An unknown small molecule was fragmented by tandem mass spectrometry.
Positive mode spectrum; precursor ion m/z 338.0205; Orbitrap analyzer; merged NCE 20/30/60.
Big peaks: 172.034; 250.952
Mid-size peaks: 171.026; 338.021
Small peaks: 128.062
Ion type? [M+H]+. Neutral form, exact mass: 337.0136. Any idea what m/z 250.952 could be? C11H8BrS+. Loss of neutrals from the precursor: C4H9NO (morpholine) to 250.952. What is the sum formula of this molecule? C15H16BrNOS. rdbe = 8. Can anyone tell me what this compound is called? 4-[(5-bromo-2-phenyl-3-thienyl)methyl]morpholine. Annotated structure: Brc1cc(CN2CCOCC2)c(-c2ccccc2)s1.
